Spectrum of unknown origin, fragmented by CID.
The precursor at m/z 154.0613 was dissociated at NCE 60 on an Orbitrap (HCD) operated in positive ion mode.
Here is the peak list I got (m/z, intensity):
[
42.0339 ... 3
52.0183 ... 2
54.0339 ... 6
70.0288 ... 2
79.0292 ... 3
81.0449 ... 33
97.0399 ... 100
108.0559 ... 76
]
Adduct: [M+H]+
Formula: C6H7N3O2
Smiles: O=C(O)CNc1ncccn1
